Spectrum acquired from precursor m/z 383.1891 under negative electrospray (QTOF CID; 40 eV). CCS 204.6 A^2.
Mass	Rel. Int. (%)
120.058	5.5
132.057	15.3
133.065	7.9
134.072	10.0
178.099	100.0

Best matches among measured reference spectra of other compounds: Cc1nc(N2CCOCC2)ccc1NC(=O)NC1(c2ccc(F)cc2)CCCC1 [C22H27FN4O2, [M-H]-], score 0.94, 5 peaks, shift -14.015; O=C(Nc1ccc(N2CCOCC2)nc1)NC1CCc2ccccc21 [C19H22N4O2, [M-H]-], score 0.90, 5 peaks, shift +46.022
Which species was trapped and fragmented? [M-H]-
Possible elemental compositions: C21H25FN4O2 (+0.6 ppm), C20H29FO6 (+4.1 ppm), C18H29ClN4O3 (+9.3 ppm), C20H33ClN2OS (-10.0 ppm); 70 CHNOPSFCl formulas within 10 ppm
Determine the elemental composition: C21H25FN4O2
What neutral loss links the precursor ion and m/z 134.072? C14H16FNO2
Equivalents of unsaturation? 11
Structure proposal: O=C(Nc1ccc(N2CCOCC2)nc1)NC1(c2ccc(F)cc2)CCCC1
So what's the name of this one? 3-[1-(4-fluorophenyl)cyclopentyl]-1-[6-(morpholin-4-yl)pyridin-3-yl]urea
